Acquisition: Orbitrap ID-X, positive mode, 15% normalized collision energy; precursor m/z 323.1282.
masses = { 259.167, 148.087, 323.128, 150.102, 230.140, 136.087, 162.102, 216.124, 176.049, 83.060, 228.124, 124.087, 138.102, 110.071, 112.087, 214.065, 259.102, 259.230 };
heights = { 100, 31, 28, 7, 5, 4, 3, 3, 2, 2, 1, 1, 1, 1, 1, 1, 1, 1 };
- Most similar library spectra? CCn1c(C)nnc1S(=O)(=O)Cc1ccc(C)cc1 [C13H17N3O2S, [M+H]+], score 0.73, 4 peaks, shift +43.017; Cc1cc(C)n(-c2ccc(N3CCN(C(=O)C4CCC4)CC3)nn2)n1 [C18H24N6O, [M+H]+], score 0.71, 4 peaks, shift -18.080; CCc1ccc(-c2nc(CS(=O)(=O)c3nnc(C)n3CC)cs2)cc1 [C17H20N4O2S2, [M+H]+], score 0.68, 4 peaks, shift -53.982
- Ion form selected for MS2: [M+H]+
- Which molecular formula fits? C13H18N6O2S
- Please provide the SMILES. Cc1ccc(N2CC(N(C)S(=O)(=O)c3nccn3C)C2)nn1
- Identity: N,1-dimethyl-N-[1-(6-methylpyridazin-3-yl)azetidin-3-yl]-1H-imidazole-2-sulfonamide
